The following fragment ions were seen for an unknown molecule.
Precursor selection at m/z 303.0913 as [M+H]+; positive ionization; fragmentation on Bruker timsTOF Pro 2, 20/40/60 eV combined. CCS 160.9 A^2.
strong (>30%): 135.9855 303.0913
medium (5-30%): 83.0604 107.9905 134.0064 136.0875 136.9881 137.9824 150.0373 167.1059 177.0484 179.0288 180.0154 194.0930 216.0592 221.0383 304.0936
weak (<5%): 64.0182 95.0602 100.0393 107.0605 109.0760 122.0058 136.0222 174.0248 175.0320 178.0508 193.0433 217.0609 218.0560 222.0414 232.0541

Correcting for [M+H]+, the parent compound comes out at 303.0913 - 1.0073 = 302.0840 Da.
52 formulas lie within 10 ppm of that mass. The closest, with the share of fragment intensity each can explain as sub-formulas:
C8H13F3N4O5 +0.7 ppm, 80%
C14H14N4O2S +0.9 ppm, 89%
C11H15FN4O3S -2.9 ppm, 83%
C12H19N2O3PS -4.6 ppm, 88%
Fragment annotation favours C14H14N4O2S, with a +0.9 ppm error and RDBE of 10.
What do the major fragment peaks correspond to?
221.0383 C10H9N2O2S+, loss of C4H6N2
216.0592 C11H10N3S+, loss of C3H5NO2
179.0288 C8H7N2OS+, loss of C6H8N2O
177.0484 C9H9N2S+, loss of C5H6N2O2
136.0875 C7H10N3+, loss of C7H5NO2S
135.9855 C6H2NOS+, loss of C8H13N3O
83.0604 C4H7N2+, loss of C10H8N2O2S
Portions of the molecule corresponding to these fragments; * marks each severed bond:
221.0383 *C1CN(C(=O)c2sccc2C#N)CCO1
135.9855 *C(=O)c1sccc1C#N
83.0604 *c1cnn(C)c1
On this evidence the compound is 2-[2-(1-methyl-1H-pyrazol-4-yl)morpholine-4-carbonyl]thiophene-3-carbonitrile (C14H14N4O2S), SMILES Cn1cc(C2CN(C(=O)c3sccc3C#N)CCO2)cn1.
